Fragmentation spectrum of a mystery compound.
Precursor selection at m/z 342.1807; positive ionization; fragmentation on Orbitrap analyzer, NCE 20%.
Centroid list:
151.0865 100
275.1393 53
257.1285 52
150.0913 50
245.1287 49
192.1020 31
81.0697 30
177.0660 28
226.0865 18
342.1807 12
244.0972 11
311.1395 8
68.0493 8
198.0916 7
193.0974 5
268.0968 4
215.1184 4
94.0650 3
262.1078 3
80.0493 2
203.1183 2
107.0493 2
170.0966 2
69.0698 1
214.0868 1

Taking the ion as [M+H]+, the neutral mass is 342.1807 - 1.0073 = 341.1734 Da.
At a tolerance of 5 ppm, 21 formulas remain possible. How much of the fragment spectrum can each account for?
C14H24ClN7O +1.0 ppm, 82%
C13H24N7O2P +1.5 ppm, 83%
C19H23N3O3 -1.5 ppm, 99%
C12H20FN9O2 +3.0 ppm, 83%
C19H23N3O3 (-1.5 ppm, RDBE 10) gives the best fit to the product ions.
Consistent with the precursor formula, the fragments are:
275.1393 C15H19N2O3+, loss of C4H5N
257.1285 C15H17N2O2+, loss of C4H7NO
245.1287 C14H17N2O2+, loss of C5H7NO
226.0865 C14H12NO2+, loss of C5H12N2O
192.1020 C11H14NO2+, loss of C8H10N2O
177.0660 C9H9N2O2+, loss of C10H15NO
151.0865 C8H11N2O+, loss of C11H13NO2
150.0913 C9H12NO+, loss of C10H12N2O2
81.0697 C6H9+, loss of C13H15N3O3
Structural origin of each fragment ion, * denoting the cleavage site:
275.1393 *C1(CC(=O)Nc2cccc(C(=O)NC)c2)CCOCC1
192.1020 *C(=O)CC1(n2cccc2)CCOCC1
177.0660 *C(=O)Nc1cccc(C(=O)NC)c1
151.0865 *Nc1cccc(C(=O)NC)c1
Output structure CNC(=O)c1cccc(NC(=O)CC2(n3cccc3)CCOCC2)c1, formula C19H23N3O3.
